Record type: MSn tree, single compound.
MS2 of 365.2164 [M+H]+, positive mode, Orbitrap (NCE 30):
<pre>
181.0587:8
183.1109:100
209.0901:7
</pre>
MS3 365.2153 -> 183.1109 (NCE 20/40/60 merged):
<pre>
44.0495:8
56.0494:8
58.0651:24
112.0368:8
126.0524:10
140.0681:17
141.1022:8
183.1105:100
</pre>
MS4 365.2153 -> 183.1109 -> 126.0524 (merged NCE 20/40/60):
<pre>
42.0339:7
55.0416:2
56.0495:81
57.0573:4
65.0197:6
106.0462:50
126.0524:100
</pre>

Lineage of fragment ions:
C16H28F3N4O2+ -(C9H14N2O2)-> C7H14F3N2+ -(C3H7N)-> C4H7F3N+
What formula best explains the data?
C16H27F3N4O2
Report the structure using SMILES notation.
CC(=O)N1CCC(CNC(=O)N2CCCN(CC(F)(F)F)CC2)CC1
